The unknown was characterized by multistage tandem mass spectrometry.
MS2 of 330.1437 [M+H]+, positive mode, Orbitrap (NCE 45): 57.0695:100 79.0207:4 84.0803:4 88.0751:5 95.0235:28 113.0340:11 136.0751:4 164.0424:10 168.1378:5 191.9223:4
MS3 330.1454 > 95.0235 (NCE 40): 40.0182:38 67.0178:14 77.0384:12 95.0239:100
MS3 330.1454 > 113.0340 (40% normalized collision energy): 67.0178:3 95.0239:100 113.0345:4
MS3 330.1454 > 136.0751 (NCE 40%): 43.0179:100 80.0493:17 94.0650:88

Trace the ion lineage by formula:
C17H20N3O4+ -(C13H17NO3)-> C4H3N2O+
C17H20N3O4+ -(C13H15NO2)-> C4H5N2O2+
C17H20N3O4+ -(C9H10N2O3)-> C8H10NO+
1. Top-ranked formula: C17H19N3O4
2. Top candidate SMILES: CC(C)COC(=O)n1ccc(C(=O)Nc2ccc(C(C)=O)cc2)n1
